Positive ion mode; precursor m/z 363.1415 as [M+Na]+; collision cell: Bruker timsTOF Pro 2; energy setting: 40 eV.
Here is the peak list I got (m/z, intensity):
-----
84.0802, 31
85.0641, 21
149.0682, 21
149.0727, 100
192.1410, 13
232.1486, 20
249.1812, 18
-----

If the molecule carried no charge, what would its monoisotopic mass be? 340.1535
Ion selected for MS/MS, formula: C18H20N4NaO3+
Write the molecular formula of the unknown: C18H20N4O3
Compute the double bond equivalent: 11
Connectivity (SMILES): COC(=O)c1c(C)[nH]c(C(=O)NCc2nc3ccccc3n2C)c1C
Which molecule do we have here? methyl 2,4-dimethyl-5-{[(1-methyl-1H-1,3-benzodiazol-2-yl)methyl]carbamoyl}-1H-pyrrole-3-carboxylate
